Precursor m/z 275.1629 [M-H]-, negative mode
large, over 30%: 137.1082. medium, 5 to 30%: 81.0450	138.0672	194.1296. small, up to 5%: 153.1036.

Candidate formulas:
C15H23F3O (+0.3 ppm), C13H20N6O (+1.1 ppm), C10H21FN6O2 (-3.0 ppm), C12H25ClN4O (-5.5 ppm); 12 CHNOPSFCl formulas within 10 ppm
Anyone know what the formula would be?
C13H20N6O
Best-matching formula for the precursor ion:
C13H19N6O-
Unsaturation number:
7
Substructures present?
amide; pyrazole
Can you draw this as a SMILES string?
CN(Cc1nnc[nH]1)C(=O)c1cn(C(C)(C)C)nc1C
Which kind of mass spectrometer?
Bruker timsTOF Pro 2
Which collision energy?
40 eV
CCS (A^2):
183.9
